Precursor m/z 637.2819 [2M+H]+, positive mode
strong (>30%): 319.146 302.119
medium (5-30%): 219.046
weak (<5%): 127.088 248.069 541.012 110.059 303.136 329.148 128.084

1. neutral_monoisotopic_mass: 318.1380
2. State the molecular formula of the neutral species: C17H19FN2O3
3. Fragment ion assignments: 319.146 C17H20FN2O3+, 302.119 C17H17FNO3+, 219.046 C12H8FO3+, 127.088 C6H11N2O+
4. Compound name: 1-{5-[(4-fluorophenoxy)methyl]furan-2-carbonyl}piperidin-3-amine
5. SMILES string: o1c(COc2ccc(F)cc2)ccc1C(=O)N1CCCC(N)C1
6. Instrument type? Bruker timsTOF Pro 2
7. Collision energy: 20/40/60 eV combined
8. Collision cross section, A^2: 232.5
